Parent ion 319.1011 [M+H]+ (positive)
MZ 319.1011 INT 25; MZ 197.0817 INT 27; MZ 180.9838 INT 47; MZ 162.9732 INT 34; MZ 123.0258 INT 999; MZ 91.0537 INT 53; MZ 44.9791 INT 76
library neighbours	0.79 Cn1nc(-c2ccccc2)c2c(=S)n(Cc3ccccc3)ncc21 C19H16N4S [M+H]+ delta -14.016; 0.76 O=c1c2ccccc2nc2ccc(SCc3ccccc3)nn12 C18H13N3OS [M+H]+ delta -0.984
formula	C18H14N4S
precursor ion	C18H15N4S+
smiles	c1cccc(-c2nnc3ccc(SCc4ccccc4)nn23)c1
name	6-(benzylthio)-3-phenyl-[1,2,4]triazolo[4,3-b]pyridazine
instrument	Orbitrap ID-X
collision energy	NCE 30
